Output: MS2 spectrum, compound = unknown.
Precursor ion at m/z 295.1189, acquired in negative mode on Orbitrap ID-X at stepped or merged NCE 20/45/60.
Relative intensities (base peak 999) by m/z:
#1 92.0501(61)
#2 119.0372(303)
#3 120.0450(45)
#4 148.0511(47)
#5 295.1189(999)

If [M-H]- is correct, the neutral compound is 295.1189 + 1.0073 = 296.1262 Da.
Filtering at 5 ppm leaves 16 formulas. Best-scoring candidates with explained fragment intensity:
C11H16F4N4O +0.5 ppm, 90%
C9H13FN10O +1.3 ppm, 100%
C16H16N4O2 -3.9 ppm, 100%
C8H18ClFN8O -4.9 ppm, 80%
Parsimony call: C16H16N4O2 (-3.9 ppm, RDBE 11) beats C9H13FN10O, which covers the fragments equally but needs more heteroatom kinds.
Peak-by-peak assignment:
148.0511 C7H6N3O-, loss of C9H9NO
120.0450 C7H6NO-, loss of C9H9N3O
92.0501 C6H6N-, loss of C10H9N3O2
Fragments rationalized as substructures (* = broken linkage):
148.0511 *N=Nc1cc(C)c(O)cc1N
120.0450 *c1cc(C)c(O)cc1N
Taken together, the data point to Cc1cc(N=Nc2ccc3c(c2)CCC(=O)N3)c(N)cc1O (C16H16N4O2).
